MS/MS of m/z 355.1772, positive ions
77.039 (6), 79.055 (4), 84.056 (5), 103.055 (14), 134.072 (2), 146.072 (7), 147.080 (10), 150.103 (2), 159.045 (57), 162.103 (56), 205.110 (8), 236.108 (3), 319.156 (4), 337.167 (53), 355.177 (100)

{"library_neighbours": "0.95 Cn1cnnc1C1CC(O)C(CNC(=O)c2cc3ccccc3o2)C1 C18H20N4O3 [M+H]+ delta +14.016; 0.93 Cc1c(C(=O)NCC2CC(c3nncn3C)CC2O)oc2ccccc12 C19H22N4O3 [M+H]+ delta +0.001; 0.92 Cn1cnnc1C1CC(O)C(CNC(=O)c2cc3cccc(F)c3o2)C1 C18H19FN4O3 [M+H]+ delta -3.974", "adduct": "[M+H]+", "formula": "C19H22N4O3", "fragments": "337.167 C19H21N4O2+; 205.110 C10H13N4O+; 162.103 C9H12N3+; 159.045 C10H7O2+; 146.072 C8H8N3+; 103.055 C8H7+; 84.056 C3H6N3+; 77.039 C6H5+", "neutral_losses": "H2O (water) to 337.167", "rdbe": "11", "smiles": "Cc1ccc2oc(C(=O)NCC3CC(c4nncn4C)CC3O)cc2c1", "instrument": "Bruker timsTOF Pro 2", "collision_energy": "20/40/60 eV combined", "ccs": "190.1"}
